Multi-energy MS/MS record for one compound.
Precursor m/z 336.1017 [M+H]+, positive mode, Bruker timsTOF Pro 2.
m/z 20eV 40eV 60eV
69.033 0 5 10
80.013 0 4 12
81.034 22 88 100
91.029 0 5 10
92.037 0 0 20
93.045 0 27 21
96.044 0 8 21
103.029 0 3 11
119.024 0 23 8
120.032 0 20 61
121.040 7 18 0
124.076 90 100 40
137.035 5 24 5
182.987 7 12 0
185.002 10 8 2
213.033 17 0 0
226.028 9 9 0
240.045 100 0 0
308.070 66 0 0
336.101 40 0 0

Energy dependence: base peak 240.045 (C9H10N3O3S+) at low CE -> 81.034 (C5H5O+) at high CE.
What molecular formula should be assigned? C15H17N3O4S
Suggested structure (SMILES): CCc1noc2ncc(S(=O)(=O)N(CC)Cc3ccoc3)cc12
